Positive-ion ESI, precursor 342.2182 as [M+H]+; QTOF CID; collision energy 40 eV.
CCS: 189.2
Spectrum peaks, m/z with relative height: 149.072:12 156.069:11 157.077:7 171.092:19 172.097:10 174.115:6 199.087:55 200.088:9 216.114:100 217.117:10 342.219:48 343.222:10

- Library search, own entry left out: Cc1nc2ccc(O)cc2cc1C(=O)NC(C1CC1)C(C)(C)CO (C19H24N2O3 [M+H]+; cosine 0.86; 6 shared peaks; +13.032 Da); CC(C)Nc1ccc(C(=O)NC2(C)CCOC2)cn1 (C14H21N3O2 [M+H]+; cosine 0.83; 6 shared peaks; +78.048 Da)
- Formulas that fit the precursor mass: C12H29ClFN7O (+0.9 ppm), C20H27N3O2 (+1.7 ppm), C19H32ClNO2 (-3.6 ppm), C15H33FNO4P (-6.4 ppm); 28 CHNOPSFCl formulas within 10 ppm
- State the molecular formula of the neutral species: C20H27N3O2
- Assigned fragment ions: 216.114 C12H14N3O+, 199.087 C12H11N2O+, 171.092 C11H11N2+, 157.077 C10H9N2+, 156.069 C10H8N2+
- Which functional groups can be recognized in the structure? amide, alcohol, pyridine, imidazole
- SMILES: Cc1c(C(=O)NC(C2CC2)C(C)(C)CO)ccc2cnc(C3CC3)n12
